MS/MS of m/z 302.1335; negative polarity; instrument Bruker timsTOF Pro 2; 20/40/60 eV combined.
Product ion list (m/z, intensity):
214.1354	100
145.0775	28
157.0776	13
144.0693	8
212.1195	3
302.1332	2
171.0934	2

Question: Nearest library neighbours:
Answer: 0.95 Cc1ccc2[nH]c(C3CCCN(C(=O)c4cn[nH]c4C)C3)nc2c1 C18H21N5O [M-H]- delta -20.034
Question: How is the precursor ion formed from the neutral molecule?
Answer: [M-H]-
Question: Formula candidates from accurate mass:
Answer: C16H21N3OS (+0.8 ppm), C10H24Cl2FN5 (+4.9 ppm), C10H23F2N3O3S (-6.7 ppm); 27 CHNOPSFCl formulas within 10 ppm
Question: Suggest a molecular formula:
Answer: C16H21N3OS
Question: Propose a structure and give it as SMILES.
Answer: c1c(C)ccc2[nH]c(C3CCCN(C(=O)CSC)C3)nc12
Question: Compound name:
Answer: 1-[3-(5-methyl-1H-1,3-benzodiazol-2-yl)piperidin-1-yl]-2-(methylsulfanyl)ethan-1-one
